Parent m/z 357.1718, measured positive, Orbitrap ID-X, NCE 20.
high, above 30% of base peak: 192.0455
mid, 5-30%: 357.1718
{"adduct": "[M+H]+", "candidate_formulas": "C19H29FOS2 (+0.4 ppm), C11H22F6N4O2 (-0.5 ppm), C12H29N4O4PS (-0.5 ppm), C19H21FN4O2 (-0.9 ppm), C14H30ClN2O4P (+3.8 ppm); 31 CHNOPSFCl formulas within 5 ppm", "formula": "C19H21FN4O2", "fragments": "192.0455 C10H7FNO2+", "smiles": "Cn1nccc1C1CCCN(C(=O)c2cc3c(cc2F)NC(=O)CC3)C1"}
